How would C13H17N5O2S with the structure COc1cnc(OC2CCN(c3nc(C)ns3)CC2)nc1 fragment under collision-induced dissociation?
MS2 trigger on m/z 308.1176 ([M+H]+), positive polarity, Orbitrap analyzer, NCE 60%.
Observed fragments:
55.054 94 C4H7+
74.006 65
87.001 145 C2H3N2S+
109.076 86 C6H9N2+
114.037 190
127.050 147 C5H7N2O2+
128.027 999 C4H6N3S+
182.074 86 C8H12N3S+
